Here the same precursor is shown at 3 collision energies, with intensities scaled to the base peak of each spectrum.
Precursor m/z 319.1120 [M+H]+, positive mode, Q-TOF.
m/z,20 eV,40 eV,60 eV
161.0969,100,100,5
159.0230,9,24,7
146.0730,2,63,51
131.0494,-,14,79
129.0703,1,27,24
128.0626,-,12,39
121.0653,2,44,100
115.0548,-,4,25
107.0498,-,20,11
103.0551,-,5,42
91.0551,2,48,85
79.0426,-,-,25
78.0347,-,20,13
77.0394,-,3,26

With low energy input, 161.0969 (C11H13O+) is the prominent product ion; with high energy input, 121.0653 (C8H9O+) is.
{"formula": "C16H18N2O3S", "smiles": "COc1ccc(C(NS(=O)(=O)c2cccnc2)C2CC2)cc1"}
